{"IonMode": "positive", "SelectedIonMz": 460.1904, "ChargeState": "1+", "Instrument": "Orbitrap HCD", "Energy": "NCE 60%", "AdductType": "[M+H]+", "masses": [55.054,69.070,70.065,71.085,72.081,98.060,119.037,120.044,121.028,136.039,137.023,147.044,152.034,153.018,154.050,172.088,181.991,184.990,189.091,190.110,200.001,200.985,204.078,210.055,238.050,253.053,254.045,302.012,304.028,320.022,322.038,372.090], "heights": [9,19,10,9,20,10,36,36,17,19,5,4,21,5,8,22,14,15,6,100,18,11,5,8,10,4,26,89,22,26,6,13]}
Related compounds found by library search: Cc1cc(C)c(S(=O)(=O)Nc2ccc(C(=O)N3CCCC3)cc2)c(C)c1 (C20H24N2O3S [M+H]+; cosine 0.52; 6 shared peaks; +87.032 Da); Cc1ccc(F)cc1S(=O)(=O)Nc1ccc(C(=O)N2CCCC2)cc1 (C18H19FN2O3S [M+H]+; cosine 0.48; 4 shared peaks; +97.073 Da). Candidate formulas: C23H29N3O5S (+0.7 ppm), C21H31F2N3O2S2 (+1.2 ppm), C24H31ClN3O2P (-2.4 ppm); 99 CHNOPSFCl formulas within 5 ppm. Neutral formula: C23H29N3O5S. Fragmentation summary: 302.012 C14H8NO5S+; 190.110 C11H14N2O+; 172.088 C12H12O+; 120.044 C7H6NO+; 119.037 C7H5NO+. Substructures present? amide, aniline nitrogen, sulfonamide, benzene ring, pyrrolidine. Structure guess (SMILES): CC(C)CCOc1ccc(S(=O)(=O)Nc2ccc(C(=O)N3CCCC3)cc2)cc1C(N)=O.
